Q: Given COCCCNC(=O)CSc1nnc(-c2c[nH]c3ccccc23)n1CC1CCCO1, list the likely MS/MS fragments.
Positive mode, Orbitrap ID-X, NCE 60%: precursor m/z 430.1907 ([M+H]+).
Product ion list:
+++ (>30%): [43.0177 [C2H3O+], 144.0441]
++ (5-30%): [57.0697 [C4H9+], 67.0540 [C5H7+], 85.0645 [C5H9O+], 142.0650, 143.0601, 229.0544 [C11H9N4S+]]
